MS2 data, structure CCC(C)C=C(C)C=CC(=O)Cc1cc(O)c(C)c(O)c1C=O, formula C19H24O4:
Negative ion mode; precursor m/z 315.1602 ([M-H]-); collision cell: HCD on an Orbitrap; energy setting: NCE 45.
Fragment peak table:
[137.0609,100]
[165.0557,70]
[287.1639,19]
[297.1480,18]
[243.1745,17]
[191.0347,17]
[163.0401,15]
[136.0531,13]
[176.0478,12]
[81.0346,11]
[121.0660,8]
[175.0400,8]
[164.0479,7]
[245.1537,7]
[315.1584,6]
[188.0476,6]
